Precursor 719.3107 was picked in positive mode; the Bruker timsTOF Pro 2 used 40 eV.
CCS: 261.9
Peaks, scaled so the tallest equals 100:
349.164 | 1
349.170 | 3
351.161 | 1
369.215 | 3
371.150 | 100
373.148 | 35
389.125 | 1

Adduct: [2M+Na]+
Formula: C19H25ClN2O2
Precursor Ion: C38H50Cl2N4NaO4+
Rdbe: 8
